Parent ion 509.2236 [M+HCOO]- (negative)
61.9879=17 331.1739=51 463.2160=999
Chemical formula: C21H36O11. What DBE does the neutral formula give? 4. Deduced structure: CC12CCC(C(OC3OC(COC4OCC(O)(CO)C4O)C(O)C(O)C3O)C1)C(C)(C)O2. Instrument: Orbitrap ID-X. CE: 20% (normalized).
